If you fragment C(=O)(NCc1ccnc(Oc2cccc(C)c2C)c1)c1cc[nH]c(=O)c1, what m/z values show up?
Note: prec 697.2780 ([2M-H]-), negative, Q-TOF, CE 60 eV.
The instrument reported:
STRONG, > 30 %:
151.0866, 348.1341
MEDIUM, 5–30 %:
94.0306, 121.0653, 174.0564, 198.0913
CCS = 253.7
